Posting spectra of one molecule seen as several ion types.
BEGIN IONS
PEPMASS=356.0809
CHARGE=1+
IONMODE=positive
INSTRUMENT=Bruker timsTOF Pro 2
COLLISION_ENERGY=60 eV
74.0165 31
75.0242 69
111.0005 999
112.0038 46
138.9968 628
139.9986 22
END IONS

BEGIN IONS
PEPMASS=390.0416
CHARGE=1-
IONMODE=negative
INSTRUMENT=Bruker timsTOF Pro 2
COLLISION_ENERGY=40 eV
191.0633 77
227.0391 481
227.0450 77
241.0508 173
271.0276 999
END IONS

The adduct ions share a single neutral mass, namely 355.0736 from 356.0809 as [M+H]+, 355.0722 from 390.0416 as [M+Cl]-.
Give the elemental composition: C18H14ClN3O3
Fragment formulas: from the [M+Cl]- precursor, 271.0276 C14H8ClN2O2-, 227.0450 C12H7N2O3-
Can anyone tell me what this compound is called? N-[2-(4-chlorobenzamido)phenyl]-3-methyl-1,2-oxazole-5-carboxamide
Structure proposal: Cc1cc(C(=O)Nc2ccccc2NC(=O)c2ccc(Cl)cc2)on1
